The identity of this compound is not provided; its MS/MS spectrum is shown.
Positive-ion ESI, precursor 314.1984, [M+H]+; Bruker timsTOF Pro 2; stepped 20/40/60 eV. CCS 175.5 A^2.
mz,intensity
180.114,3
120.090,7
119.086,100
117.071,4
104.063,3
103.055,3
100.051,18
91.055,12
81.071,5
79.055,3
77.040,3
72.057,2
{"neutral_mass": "313.1903", "precursor_ion": "C17H24N5O+", "fragments": "119.086 C9H11+, 117.071 C9H9+, 91.055 C7H7+, 81.071 C6H9+, 79.055 C6H7+", "diagnostic_ions": "77.040 = phenyl", "formula": "C17H23N5O", "rdbe": "9", "groups": "amide; benzene ring", "smiles": "Cc1ccc(C2(CNC(=O)Cn3cnnn3)CCCC2)c(C)c1"}
